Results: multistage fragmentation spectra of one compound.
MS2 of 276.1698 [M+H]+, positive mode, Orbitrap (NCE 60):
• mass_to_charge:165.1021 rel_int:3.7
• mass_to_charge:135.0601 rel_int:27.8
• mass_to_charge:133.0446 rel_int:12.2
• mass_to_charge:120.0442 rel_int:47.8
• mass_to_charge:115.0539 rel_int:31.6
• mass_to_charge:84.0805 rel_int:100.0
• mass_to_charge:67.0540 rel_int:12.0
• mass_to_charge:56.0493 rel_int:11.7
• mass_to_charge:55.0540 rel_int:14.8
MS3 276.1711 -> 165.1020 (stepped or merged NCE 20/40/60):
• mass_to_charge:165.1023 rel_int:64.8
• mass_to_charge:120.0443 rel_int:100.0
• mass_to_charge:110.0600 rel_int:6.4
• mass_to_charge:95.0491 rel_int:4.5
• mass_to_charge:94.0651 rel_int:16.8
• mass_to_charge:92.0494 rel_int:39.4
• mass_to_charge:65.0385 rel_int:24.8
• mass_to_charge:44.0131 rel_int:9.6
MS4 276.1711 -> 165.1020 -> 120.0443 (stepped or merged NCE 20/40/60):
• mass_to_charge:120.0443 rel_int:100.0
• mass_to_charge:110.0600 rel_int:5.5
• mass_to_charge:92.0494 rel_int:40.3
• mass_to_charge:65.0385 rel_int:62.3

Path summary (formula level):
C15H22N3O2+ -(C6H9NO)-> C9H13N2O+ -(C2H7N)-> C7H6NO+
{"formula": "C15H21N3O2", "smiles": "CCNC(=O)c1ccc(NC(=O)C2(C)CCNC2)cc1"}
